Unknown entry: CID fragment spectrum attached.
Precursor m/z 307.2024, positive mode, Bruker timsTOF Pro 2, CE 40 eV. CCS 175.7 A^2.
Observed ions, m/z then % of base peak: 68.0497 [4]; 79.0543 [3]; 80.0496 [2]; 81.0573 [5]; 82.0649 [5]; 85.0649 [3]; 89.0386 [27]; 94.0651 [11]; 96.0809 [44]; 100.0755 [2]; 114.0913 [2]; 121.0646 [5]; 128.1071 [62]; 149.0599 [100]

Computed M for [M+H]+: 307.2024 - 1.0073 = 306.1951
Candidate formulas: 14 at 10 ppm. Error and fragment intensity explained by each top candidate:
C10H26N8OS +0.3 ppm, 88%
C17H26N2O3 +2.6 ppm, 100%
C12H27ClN6O +5.3 ppm, 82%
Given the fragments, C17H26N2O3 is the most plausible formula (+2.6 ppm; RDBE 6).
Explaining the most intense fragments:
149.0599 C9H9O2+, loss of C8H18N2O
128.1071 C7H14NO+, loss of C10H13NO2
121.0646 C8H9O+, loss of C9H18N2O2
96.0809 C6H10N+, loss of C11H17NO3
94.0651 C6H8N+, loss of C11H19NO3
89.0386 C7H5+, loss of C10H22N2O3
82.0649 C5H8N+, loss of C12H19NO3
81.0573 C5H7N+, loss of C12H20NO3
68.0497 C4H6N+, loss of C13H21NO3
Fragment-to-structure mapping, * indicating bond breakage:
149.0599 *C(=O)c1ccc(COC)cc1
128.1071 *CC1CC(OC)CN1C
121.0646 *c1ccc(COC)cc1
96.0809 *CC1CC(*)CN1C
Identified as C(=O)(c1ccc(COC)cc1)N(C)CC1CC(OC)CN1C (molecular formula C17H26N2O3).
